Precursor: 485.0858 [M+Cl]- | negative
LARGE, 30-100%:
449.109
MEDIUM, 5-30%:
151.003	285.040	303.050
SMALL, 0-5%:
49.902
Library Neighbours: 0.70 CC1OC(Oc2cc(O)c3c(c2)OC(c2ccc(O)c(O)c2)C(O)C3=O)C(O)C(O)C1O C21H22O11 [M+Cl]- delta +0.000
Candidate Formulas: C21H22O11 (+0.4 ppm), C22H21ClF2N2O4 (+1.3 ppm), C13H28FN4O6PS2 (-1.8 ppm), C26H24ClO3P (+2.8 ppm), C25H20ClFN2O3 (+3.9 ppm); 162 CHNOPSFCl formulas within 5 ppm
Formula: C21H22O11
Neutral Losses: ClH (hydrogen chloride) to 449.109
Class: Flavonoid glycosides
Np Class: Shikimates and Phenylpropanoids > Flavonoids
Smiles: CC1OC(OC2C(=O)c3c(O)cc(O)cc3OC2c2ccc(O)c(O)c2)C(O)C(O)C1O
Reported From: Smilax glabra, Vitis vinifera, Hypericum perforatum, Engelhardia roxburghiana and others
Instrument: Orbitrap ID-X
Collision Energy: 15% (normalized)
